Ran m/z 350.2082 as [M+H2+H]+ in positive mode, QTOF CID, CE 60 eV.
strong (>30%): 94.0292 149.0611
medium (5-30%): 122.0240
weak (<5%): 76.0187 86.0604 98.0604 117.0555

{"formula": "C18H25N3O4", "smiles": "CC(C)Oc1cncc(C(=O)NC2CCN(C3CCOCC3)C2=O)c1"}
